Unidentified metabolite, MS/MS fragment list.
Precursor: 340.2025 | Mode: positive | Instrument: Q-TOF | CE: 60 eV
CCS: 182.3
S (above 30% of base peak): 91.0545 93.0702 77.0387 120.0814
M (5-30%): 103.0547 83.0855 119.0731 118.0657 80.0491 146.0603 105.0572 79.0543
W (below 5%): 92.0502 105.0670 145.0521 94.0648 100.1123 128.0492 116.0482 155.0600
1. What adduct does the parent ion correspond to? [M+H]+
2. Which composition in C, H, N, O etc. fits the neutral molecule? C20H25N3O2
3. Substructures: urea, benzene ring, pyridine
4. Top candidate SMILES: O=C(NCc1ccc(Cn2ccccc2=O)cc1)NCC1CCCC1
